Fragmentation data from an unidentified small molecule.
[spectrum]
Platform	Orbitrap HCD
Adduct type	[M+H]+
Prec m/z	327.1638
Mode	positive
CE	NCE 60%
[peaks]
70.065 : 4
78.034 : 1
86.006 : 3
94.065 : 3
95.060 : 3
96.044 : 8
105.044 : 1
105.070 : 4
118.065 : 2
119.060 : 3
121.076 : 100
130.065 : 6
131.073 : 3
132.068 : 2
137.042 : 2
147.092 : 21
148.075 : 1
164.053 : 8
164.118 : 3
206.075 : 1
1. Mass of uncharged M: 326.1565
2. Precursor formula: C18H23N4S+
3. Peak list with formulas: 164.053 C9H10NS+, 147.092 C9H11N2+, 130.065 C9H8N+, 121.076 C7H9N2+, 105.070 C8H9+
4. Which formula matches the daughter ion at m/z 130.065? C9H8N+
5. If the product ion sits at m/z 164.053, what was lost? C9H13N3
6. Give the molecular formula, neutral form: C18H22N4S
7. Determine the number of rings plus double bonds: 10
8. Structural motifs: aniline nitrogen; benzene ring; pyridine; piperazine
9. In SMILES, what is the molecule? Cc1ccc(NC(=S)N2CCN(c3ccccn3)CC2)c(C)c1
